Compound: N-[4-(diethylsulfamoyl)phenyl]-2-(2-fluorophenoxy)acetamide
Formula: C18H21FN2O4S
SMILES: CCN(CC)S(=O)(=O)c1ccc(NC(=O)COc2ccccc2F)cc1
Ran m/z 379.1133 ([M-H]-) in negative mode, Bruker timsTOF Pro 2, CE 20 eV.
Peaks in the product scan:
above 30% of base peak: 321.108 / 331.112 / 379.113
5-30%: 111.026 / 228.070 / 359.109
below 5%: 303.117
Ion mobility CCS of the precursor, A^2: 194.1
